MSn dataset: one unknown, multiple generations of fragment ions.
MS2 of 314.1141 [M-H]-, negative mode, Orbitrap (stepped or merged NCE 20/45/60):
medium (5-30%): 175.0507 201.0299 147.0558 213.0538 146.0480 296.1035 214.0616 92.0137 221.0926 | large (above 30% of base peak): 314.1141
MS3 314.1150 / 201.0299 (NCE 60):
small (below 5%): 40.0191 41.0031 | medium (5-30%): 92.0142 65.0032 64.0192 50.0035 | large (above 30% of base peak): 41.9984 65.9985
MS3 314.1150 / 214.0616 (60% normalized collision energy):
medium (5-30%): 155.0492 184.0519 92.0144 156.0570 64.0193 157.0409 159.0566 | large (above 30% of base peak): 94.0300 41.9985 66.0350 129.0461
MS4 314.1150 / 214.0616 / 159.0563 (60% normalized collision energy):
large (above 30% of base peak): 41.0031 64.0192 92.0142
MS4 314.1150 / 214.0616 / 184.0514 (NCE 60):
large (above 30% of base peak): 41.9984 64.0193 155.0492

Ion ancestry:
C16H16N3O4-, minus C6H11NO gives C10H5N2O3-
C16H16N3O4-, minus C5H8O2 gives C11H8N3O2-, minus C2HNO gives C9H7N2O-
C16H16N3O4-, minus C5H8O2 gives C11H8N3O2-, minus CH2O gives C10H6N3O-
Question: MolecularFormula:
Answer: C16H17N3O4
Question: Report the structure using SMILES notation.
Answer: Cc1nc(-c2ccco2)[nH]c(=O)c1C(=O)N1CCC2CC2(O)C1
